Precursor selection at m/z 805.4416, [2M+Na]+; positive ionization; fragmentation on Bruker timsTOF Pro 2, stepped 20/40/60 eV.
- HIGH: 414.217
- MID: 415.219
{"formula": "C24H29N3O2", "rdbe": "12"}
